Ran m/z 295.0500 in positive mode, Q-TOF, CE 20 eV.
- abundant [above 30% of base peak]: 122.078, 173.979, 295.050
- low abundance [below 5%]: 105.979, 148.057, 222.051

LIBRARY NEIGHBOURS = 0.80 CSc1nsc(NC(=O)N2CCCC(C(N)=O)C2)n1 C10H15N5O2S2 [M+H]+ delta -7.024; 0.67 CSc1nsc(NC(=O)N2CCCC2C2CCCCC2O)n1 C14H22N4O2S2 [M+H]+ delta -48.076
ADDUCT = [M+H]+
FORMULA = C9H12F2N4OS2
PRECURSOR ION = C9H13F2N4OS2+
RDBE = 5
SMILES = CSc1nsc(NC(=O)N(CC(F)F)C2CC2)n1
